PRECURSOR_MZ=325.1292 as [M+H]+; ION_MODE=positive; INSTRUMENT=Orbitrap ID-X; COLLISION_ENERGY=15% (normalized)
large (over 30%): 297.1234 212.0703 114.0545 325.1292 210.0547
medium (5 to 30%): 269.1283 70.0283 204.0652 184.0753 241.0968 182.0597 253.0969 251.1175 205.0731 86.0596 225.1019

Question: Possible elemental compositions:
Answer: C9H17F5N4O3 (-0.5 ppm), C14H20ClF3N2O (+0.9 ppm), C17H16N4O3 (-1.0 ppm), C14H25FO3S2 (-3.1 ppm), C17H19ClF2N2 (+4.4 ppm); 26 CHNOPSFCl formulas within 5 ppm
Question: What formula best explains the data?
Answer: C17H16N4O3
Question: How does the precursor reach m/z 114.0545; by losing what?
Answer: C12H9N3O
Question: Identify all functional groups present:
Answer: amide, benzene ring, morpholine, furan
Question: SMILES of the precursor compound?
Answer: O=C(c1nnn(-c2ccccc2)c1-c1ccco1)N1CCOCC1
